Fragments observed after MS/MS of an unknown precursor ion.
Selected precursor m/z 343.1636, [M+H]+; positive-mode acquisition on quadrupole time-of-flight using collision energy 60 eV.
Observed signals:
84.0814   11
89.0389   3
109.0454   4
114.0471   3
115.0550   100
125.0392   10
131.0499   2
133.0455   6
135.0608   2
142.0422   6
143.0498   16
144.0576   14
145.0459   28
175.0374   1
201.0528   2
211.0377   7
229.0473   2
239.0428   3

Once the [M+H]+ adduct is accounted for, M = 343.1636 - 1.0073 = 342.1563 Da.
Taking C17H21F3N2O2 from the 55 candidates at 10 ppm (+2.4 ppm error, RDBE 7).
Which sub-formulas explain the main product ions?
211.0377 C11H6F3O+, loss of C6H16N2O
145.0459 C7H7F2O+, loss of C10H15FN2O
125.0392 C7H6FO+, loss of C10H16F2N2O
89.0389 C7H5+, loss of C10H17F3N2O2
84.0814 C5H10N+, loss of C12H12F3NO2; tetrahydropyridinium (piperidine type)
Fragment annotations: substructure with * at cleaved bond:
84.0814 *C1CCNCC1
Note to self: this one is CN(C(=O)C1CC1c1ccccc1OC(F)(F)F)C1CCNCC1, C17H21F3N2O2.
